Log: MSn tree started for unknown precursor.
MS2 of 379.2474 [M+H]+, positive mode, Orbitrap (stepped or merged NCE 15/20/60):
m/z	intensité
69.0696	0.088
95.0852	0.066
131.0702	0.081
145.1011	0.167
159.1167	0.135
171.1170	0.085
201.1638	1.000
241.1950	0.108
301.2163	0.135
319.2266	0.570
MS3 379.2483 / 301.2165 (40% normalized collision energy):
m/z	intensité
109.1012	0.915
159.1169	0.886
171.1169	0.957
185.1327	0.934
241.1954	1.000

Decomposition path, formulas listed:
C22H35O5+, minus C2H6O3 gives C20H29O2+
- what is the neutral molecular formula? C22H34O5
- NP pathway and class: Terpenoids > Diterpenoids
- Name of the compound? 17-Acetoxygrindelic acid
- Annotated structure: CC(=O)OCC1=CCC2C(C)(C)CCCC2(C)C12CCC(C)(CC(=O)O)O2
